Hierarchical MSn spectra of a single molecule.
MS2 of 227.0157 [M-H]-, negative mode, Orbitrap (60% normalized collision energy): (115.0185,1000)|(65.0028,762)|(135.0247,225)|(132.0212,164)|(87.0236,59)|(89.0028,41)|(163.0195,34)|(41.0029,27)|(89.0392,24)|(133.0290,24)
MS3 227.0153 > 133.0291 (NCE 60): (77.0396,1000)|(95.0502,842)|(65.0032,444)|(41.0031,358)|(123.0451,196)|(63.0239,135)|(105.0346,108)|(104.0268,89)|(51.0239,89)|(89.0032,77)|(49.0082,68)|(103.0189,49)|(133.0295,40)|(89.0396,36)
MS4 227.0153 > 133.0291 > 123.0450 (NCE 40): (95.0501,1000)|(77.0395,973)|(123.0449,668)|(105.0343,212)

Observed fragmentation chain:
C10H5F2O4- -(C2F2O2)-> C8H5O2-
FORMULA	C10H6F2O4
SMILES	O=C(O)c1cc2ccc(OC(F)F)cc2o1
